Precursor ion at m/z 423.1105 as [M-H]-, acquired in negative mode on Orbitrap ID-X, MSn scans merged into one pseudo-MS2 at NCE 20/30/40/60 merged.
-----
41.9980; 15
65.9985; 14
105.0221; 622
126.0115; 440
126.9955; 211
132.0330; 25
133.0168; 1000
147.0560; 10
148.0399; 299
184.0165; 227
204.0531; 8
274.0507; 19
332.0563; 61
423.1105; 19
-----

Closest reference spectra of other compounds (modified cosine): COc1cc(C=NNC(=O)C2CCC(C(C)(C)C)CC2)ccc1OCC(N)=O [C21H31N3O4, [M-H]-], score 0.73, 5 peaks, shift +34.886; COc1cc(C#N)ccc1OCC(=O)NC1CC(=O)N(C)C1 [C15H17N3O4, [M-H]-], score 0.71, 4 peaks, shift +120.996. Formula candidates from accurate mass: C17H22ClN6O3P (-0.4 ppm), C19H25ClF3O3P (-1.0 ppm), C12H23ClF2N4O8 (+1.2 ppm), C14H31ClFN2O3PS2 (-2.0 ppm), C23H21ClN2O4 (-2.8 ppm); 121 CHNOPSFCl formulas within 5 ppm. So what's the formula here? C23H21ClN2O4. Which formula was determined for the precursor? C23H20ClN2O4-. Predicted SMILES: COc1cccc(C=NNC(=O)COc2ccc(Cl)cc2)c1OCc1ccccc1.
